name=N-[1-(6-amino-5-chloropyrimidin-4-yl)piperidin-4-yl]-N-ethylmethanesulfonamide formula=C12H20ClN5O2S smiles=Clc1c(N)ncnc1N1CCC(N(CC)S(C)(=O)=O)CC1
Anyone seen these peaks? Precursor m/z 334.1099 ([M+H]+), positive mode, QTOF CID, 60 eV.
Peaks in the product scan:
137.082 : 272 [C6H9N4+], 147.067 : 257 [C7H7N4+], 149.082 : 261 [C7H9N4+], 157.028 : 999 [C5H6ClN4+], 163.098 : 215 [C8H11N4+], 171.044 : 356 [C6H8ClN4+], 177.114 : 235 [C9H13N4+], 183.044 : 244
Collision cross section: 176.2
